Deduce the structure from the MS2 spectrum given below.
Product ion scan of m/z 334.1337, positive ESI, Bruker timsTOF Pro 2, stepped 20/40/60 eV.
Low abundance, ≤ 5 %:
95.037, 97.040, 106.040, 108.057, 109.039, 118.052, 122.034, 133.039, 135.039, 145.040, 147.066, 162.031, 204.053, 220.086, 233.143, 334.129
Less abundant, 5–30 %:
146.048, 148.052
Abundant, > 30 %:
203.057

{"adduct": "[M+H]+", "formula": "C15H19N5O2S", "smiles": "Cc1c(C(=O)NC2CCSC(C)C2)cnn1-c1ccc(=O)[nH]n1"}
